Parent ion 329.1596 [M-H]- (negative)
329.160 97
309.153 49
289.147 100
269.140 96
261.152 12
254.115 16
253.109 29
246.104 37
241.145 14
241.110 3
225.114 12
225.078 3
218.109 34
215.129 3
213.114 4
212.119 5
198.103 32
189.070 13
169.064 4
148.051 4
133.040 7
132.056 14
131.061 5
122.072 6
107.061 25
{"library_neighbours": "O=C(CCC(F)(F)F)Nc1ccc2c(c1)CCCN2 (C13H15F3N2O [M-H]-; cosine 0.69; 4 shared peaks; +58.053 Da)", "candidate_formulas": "C15H21F3N4O (+0.4 ppm), C13H18N10O (+1.1 ppm), C12H23ClN8O (-4.4 ppm), C13H27FO8 (-6.4 ppm), C15H26F4OS (+8.6 ppm); 44 CHNOPSFCl formulas within 10 ppm", "formula": "C15H21F3N4O", "groups": "amide; tertiary amine; pyrrolidine; pyrazole; trifluoromethyl", "smiles": "CCn1nc(NC(=O)C2CN(C)CC2C(F)(F)F)cc1C1CC1", "instrument": "Bruker timsTOF Pro 2", "collision_energy": "20/40/60 eV combined", "ccs": "191.3"}
